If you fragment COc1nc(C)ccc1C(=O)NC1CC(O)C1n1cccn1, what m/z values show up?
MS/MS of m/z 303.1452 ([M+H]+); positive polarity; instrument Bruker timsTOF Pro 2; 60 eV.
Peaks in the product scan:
[77.0395, 3]
[79.0424, 4]
[92.0504, 100]
[94.0661, 12]
[107.0375, 13]
[120.0454, 27]
[122.0611, 6]
[138.0557, 2]
[150.0559, 50]
